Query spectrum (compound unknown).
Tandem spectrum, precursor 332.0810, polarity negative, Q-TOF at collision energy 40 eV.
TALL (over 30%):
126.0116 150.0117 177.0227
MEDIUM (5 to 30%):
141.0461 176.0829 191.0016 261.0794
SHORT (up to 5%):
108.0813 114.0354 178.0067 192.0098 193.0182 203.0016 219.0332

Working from [M-H]-: M = 332.0810 + 1.0073 = 333.0883 Da.
Accurate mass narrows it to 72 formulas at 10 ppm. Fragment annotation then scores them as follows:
C11H13F2N5O5 -0.6 ppm, 100%
C16H16ClN3O3 +0.8 ppm, 99%
C15H16N3O4P +1.3 ppm, 99%
C14H12FN5O4 +2.8 ppm, 100%
C9H13ClFN9O2 +5.4 ppm, 100%
Same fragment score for C16H16ClN3O3 and C11H13F2N5O5; reported formula C16H16ClN3O3 (error +0.8 ppm, RDBE 10).
Breaking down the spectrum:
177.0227 C9H6ClN2-, loss of C7H9NO3
176.0829 C9H10N3O-, loss of C7H5ClO2
141.0461 C9H5N2-, loss of C7H10ClNO3
Best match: CC(NC(=O)c1cnn(-c2cccc(Cl)c2)c1)(C(=O)O)C1CC1 [C16H16ClN3O3]
